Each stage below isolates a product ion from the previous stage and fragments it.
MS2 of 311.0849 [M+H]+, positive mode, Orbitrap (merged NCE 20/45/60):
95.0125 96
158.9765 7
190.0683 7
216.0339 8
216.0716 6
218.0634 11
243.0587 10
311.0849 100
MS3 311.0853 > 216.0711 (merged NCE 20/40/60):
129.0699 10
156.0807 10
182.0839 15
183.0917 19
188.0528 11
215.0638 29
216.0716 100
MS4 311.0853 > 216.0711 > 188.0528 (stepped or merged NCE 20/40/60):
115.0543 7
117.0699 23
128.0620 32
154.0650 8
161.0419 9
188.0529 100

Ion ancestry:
C17H15N2O2S+ -(C5H3O2)-> C12H12N2S+ -(CH2N)-> C11H10NS+
1. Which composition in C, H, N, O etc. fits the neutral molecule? C17H14N2O2S
2. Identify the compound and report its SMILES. s1c2c(n(C)c1=NC(=O)c1ccco1)-c1ccccc1CC2
